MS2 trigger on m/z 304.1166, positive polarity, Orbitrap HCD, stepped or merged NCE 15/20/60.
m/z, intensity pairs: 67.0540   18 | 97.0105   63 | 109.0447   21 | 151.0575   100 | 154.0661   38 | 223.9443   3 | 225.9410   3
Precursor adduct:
[M+H]+
From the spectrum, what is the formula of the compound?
C17H18FNOS
Q: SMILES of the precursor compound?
O=C(Cc1ccc(F)cc1)NC1(c2cccs2)CCCC1
